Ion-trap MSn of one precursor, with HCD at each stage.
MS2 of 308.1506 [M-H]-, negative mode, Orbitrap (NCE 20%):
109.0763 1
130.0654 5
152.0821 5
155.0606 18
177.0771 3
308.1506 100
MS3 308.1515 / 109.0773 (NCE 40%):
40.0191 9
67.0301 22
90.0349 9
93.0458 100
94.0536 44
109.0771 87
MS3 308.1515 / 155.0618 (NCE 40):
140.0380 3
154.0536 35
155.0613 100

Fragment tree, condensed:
C17H18N5O-, minus C11H9N3O gives C6H9N2-
C17H18N5O-, minus C7H11N3O gives C10H7N2-
{"formula": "C17H19N5O", "smiles": "Cc1[nH]c2ccccc2c1C=NNC(=O)c1cc(C(C)C)[nH]n1", "name": "3-isopropyl-N'-[(2-methyl-1H-indol-3-yl)methylene]-1H-pyrazole-5-carbohydrazide"}
